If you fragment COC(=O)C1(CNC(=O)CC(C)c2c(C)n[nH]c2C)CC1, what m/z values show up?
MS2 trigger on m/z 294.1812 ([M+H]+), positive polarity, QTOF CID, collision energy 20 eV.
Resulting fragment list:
- HIGH [above 30% of base peak]: 123.092 / 294.182
- MID [5-30%]: 130.087 / 165.103 / 262.156
- LOW [below 5%]: 98.061 / 113.060
